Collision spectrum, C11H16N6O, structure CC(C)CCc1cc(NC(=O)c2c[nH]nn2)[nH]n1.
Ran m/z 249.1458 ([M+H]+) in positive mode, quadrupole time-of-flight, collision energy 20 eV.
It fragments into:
164.1192 100 C9H14N3+
231.1361 54 C11H15N6+
249.1463 53 C11H17N6O+
221.1406 23
193.1452 7
139.1236 6 C8H15N2+
154.1346 5 C8H16N3+
204.1138 5
176.1192 4
120.0565 3 C6H6N3+
149.1084 3
177.0778 3
CCS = 164.4
